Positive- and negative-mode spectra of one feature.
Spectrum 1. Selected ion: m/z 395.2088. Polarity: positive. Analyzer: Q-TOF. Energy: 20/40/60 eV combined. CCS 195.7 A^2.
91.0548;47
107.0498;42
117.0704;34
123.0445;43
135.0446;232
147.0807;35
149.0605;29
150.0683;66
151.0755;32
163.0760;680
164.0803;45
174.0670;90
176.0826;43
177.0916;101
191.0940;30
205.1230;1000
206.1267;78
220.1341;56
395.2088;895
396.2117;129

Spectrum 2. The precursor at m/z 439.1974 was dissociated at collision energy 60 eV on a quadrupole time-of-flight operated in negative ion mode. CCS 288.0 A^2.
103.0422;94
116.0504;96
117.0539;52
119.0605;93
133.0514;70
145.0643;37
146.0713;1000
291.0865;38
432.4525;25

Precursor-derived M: 394.2015 from 395.2088 as [M+H]+; 394.1992 from 439.1974 as [M+HCOO]-.
Question: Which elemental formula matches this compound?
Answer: C22H26N4O3
Question: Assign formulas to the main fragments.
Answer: from the [M+H]+ precursor, 205.1230 C13H17O2+; 177.0916 C11H13O2+; 174.0670 C9H8N3O+; 163.0760 C10H11O2+; 135.0446 C8H7O2+
Question: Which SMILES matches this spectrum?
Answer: Cc1cc2ncc(C(=O)NC(c3ccc4c(c3)OCCCO4)C(C)C)c(C)n2n1
